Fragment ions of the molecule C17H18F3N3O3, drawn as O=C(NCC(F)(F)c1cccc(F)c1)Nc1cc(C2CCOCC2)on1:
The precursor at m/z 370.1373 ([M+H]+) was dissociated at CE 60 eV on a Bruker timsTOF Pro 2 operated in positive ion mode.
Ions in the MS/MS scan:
**above 30% of base peak** 109.046, 136.056
**5-30%** 79.055, 80.050, 83.030, 83.050 [C5H7O+], 111.056, 116.050, 127.036, 134.041, 135.049, 150.035
